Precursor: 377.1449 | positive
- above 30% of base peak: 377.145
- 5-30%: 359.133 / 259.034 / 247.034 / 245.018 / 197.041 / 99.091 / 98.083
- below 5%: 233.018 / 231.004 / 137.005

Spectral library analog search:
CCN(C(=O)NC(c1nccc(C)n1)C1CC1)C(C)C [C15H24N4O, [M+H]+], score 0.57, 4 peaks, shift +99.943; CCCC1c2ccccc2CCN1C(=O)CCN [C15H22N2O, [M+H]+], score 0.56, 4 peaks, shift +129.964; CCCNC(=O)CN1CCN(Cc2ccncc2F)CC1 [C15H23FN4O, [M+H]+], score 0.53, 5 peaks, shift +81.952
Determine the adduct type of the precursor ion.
[M+H]+
Monoisotopic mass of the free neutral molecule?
376.1376
Which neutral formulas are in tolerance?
C20H25ClN2OS (0.0 ppm), C16H15F3N8 (+1.2 ppm), C14H26F2O7S (+2.4 ppm), C25H22ClF (-4.7 ppm), C15H19F3N4O4 (+4.7 ppm); 56 CHNOPSFCl formulas within 5 ppm
Assigned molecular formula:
C20H25ClN2OS
Precursor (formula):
C20H26ClN2OS+
Can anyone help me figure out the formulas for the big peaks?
247.034 C14H12ClS+, 245.018 C14H10ClS+, 98.083 C5H10N2+
Write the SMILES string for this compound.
c1(Sc2ccccc2CN2CCN(C)CC2)ccc(Cl)cc1C(C)O
Instrument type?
Orbitrap ID-X
CE:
stepped or merged NCE 20/30/60
